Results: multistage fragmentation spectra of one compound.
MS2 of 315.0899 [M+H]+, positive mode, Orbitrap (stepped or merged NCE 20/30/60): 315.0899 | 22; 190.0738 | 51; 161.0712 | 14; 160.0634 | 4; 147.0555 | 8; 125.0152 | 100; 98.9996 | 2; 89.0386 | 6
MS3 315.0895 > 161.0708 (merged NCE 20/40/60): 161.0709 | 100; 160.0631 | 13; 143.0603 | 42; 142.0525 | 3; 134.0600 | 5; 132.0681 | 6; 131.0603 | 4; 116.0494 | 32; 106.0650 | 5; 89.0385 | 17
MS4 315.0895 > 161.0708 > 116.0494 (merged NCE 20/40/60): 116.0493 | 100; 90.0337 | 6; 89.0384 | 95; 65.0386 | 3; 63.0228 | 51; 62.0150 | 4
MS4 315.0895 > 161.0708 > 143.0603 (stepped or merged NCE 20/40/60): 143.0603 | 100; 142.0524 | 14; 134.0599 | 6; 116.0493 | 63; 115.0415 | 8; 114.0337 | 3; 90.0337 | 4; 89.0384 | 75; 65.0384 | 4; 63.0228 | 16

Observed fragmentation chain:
C17H16ClN2O2+ -(C8H7ClO)-> C9H9N2O+ -(CH3NO)-> C8H6N+
C17H16ClN2O2+ -(C8H7ClO)-> C9H9N2O+ -(H2O)-> C9H7N2+
1. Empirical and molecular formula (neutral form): C17H15ClN2O2
2. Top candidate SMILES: COc1cc(N)c2nc(OCc3cccc(Cl)c3)ccc2c1
